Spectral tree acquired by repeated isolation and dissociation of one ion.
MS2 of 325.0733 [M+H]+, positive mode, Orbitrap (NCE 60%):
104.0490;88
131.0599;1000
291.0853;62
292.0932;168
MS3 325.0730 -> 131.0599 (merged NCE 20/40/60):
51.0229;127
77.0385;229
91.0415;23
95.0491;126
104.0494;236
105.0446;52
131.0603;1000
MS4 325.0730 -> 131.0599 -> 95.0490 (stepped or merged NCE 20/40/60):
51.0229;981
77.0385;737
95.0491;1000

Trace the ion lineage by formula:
C14H12F3N4S+ -(C6H5F3N2S)-> C8H7N2+
formula: C14H11F3N4S
smiles: Cc1cc(C(F)(F)F)nc(SCc2nc3ccccc3[nH]2)n1
